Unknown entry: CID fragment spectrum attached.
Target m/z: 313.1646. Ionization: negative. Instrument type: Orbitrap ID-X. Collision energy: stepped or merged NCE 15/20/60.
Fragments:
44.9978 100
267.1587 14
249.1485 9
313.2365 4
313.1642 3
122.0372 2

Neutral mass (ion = [M+HCOO]-): 313.1646 - 44.9982 = 268.1664 Da.
6 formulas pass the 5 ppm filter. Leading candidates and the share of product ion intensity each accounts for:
C9H25N4O3P -0.1 ppm, 100%
C10H25ClN4O2 -0.8 ppm, 100%
C15H24O4 -4.0 ppm, 100%
Fragment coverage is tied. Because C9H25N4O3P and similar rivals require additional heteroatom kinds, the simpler C15H24O4 is chosen (-4.0 ppm; RDBE 4).
Sub-formulas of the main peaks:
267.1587 C15H23O4-, loss of formic acid from the adduct (CH2O2)
249.1485 C15H21O3-, loss of CH4O3
So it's C=C(C)C1CC(O)C(C)C12CC(O)C1(C)OC1C2O, which fits C15H24O4.
